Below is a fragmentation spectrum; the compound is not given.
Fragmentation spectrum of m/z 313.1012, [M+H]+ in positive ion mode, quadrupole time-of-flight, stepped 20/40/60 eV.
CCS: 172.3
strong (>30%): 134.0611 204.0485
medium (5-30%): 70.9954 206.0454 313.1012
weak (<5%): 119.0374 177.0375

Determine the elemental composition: C17H16N2O2S
Structure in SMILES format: c1sc(-c2ccc(OC)cc2)nc1COc1ccc(C)cn1
Q: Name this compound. 2-{[2-(4-methoxyphenyl)-1,3-thiazol-4-yl]methoxy}-5-methylpyridine
